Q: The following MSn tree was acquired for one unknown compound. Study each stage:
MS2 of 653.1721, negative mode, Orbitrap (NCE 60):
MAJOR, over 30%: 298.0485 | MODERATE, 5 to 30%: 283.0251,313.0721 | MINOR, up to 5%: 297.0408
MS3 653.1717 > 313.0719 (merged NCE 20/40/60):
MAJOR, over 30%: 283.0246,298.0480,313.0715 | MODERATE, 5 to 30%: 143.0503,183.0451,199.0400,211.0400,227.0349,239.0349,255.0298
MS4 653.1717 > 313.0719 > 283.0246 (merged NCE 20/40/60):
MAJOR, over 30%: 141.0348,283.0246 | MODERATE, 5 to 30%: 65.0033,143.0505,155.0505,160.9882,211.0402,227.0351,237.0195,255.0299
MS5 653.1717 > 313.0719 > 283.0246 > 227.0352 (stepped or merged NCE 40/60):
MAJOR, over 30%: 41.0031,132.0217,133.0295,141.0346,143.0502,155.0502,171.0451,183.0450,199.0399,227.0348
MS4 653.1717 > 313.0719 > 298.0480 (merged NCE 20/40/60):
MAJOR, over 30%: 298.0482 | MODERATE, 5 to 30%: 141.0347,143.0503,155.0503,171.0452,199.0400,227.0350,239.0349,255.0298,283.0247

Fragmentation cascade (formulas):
C29H33O17- -(C12H20O11)-> C17H13O6- -(C2H6)-> C15H7O6- -(C2O2)-> C13H7O4-
C29H33O17- -(C12H20O11)-> C17H13O6- -(CH3)-> C16H10O6-
{"adduct": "[M+HCOO]-", "formula": "C28H32O15", "class": "Phenylpropanoids and polyketides > Isoflavonoids", "smiles": "COc1ccc(-c2coc3cc(OC4OC(COC5OCC(O)C(O)C5O)C(O)C(O)C4O)c(OC)c(O)c3c2=O)cc1", "name": "Kakkalide"}
